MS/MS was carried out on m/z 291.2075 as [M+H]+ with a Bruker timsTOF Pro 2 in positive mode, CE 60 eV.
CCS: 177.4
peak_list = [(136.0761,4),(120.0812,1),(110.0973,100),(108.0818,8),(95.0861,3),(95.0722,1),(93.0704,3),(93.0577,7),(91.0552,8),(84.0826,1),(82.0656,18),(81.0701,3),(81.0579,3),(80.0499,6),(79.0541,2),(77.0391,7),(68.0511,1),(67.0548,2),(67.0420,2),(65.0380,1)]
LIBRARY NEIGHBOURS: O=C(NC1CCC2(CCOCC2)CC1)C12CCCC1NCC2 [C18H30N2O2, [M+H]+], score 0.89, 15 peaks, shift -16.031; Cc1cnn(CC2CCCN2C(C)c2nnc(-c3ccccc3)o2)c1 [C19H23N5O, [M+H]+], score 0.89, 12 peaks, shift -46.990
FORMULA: C17H26N2O2
SMILES: CCc1ccc(O)c(NC(=O)CC(C)C2CCCNC2)c1
NAME: N-(5-ethyl-2-hydroxyphenyl)-3-(piperidin-3-yl)butanamide
